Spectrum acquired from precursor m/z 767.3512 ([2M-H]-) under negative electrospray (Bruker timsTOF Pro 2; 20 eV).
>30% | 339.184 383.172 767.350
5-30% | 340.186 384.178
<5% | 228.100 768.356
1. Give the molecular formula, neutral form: C20H24N4O4
2. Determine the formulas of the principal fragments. 383.172 C20H23N4O4-; 339.184 C19H23N4O2-
3. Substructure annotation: carboxylic acid, amide, benzene ring, piperidine
4. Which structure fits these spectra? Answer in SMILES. O=C(O)c1cn(C2CCCN(C(=O)c3ccc(C4CCOCC4)cc3)C2)nn1
